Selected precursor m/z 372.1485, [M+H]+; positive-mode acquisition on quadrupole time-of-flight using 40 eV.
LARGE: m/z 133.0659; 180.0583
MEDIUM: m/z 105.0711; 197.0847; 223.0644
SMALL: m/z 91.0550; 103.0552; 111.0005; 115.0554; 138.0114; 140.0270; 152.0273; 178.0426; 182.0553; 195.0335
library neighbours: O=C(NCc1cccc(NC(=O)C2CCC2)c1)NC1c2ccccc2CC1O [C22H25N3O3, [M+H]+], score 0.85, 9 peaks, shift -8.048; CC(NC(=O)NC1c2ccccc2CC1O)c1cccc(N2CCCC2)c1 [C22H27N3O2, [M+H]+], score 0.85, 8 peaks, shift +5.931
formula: C20H22ClN3O2
rdbe: 11
smiles: O=C(NC1CCN(c2cccc(Cl)c2)C1)NC1c2ccccc2CC1O
